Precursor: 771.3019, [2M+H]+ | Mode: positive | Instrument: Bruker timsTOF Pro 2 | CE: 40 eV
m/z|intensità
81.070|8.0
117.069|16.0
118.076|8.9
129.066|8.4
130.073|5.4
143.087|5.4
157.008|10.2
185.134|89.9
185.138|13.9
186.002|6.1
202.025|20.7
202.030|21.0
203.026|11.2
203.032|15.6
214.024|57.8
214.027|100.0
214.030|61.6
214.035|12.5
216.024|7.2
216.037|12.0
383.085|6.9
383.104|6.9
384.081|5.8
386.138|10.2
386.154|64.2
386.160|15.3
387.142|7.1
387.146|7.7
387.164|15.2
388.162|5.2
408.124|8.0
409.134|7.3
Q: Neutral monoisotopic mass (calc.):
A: 385.1460
Q: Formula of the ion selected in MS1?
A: C40H47N6O6S2+
Q: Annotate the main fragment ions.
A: 214.027 C7H8N3O3S+, 185.134 C14H17+, 157.008 C5H5N2O2S+, 143.087 C11H11+, 118.076 C9H10+, 117.069 C9H9+, 81.070 C6H9+
Q: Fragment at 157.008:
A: C5H5N2O2S+
Q: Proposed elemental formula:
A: C20H23N3O3S
Q: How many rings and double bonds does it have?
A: 11
Q: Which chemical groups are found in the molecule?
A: amide; sulfonamide; benzene ring; pyridine
Q: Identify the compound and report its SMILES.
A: NS(=O)(=O)c1ccc(C(=O)N2CC3(CCCCC3)C2c2ccccc2)nc1
